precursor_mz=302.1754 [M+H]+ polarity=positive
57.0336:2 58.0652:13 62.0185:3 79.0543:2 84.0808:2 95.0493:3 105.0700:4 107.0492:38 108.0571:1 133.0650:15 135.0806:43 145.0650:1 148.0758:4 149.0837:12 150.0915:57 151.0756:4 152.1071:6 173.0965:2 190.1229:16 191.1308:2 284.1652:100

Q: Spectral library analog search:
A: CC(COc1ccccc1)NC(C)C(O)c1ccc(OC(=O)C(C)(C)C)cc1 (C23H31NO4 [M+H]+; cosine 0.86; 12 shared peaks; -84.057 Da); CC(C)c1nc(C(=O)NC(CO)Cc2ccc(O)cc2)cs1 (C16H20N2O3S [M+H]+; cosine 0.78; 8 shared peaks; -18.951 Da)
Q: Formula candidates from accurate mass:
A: C18H23NO3 (+1.1 ppm), C11H23N7OS (-1.2 ppm), C8H21F2N7O3 (+2.4 ppm); 11 CHNOPSFCl formulas within 5 ppm
Q: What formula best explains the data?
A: C18H23NO3
Q: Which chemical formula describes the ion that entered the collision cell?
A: C18H24NO3+
Q: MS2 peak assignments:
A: 284.1652 C18H22NO2+; 150.0915 C9H12NO+; 135.0806 C9H11O+
Q: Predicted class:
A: Benzene and substituted derivatives / Phenylpropanes
Q: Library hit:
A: isoxsuprine
Q: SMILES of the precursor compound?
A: CC(COc1ccccc1)NC(C)C(O)c1ccc(O)cc1
Q: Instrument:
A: Orbitrap ID-X
Q: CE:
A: NCE 30%
